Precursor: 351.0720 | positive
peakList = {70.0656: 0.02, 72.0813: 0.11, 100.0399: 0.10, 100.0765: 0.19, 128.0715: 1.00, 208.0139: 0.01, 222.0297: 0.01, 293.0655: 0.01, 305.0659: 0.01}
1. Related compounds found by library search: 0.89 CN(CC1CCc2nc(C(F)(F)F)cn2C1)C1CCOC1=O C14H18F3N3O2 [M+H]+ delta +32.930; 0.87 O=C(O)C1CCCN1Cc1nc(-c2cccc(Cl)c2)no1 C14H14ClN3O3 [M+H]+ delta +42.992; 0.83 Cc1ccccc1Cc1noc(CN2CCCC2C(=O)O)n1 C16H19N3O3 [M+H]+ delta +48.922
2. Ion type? [M+H]+
3. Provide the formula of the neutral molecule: C14H14ClF3N2O3
4. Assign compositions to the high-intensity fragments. 128.0715 C6H10NO2+; 100.0765 C5H10NO+; 100.0399 C4H6NO2+; 72.0813 C4H10N+
5. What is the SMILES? CN(CC(=O)Nc1ccc(Cl)c(C(F)(F)F)c1)C1CCOC1=O
6. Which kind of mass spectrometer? Bruker timsTOF Pro 2
7. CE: 40 eV
8. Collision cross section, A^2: 176.8
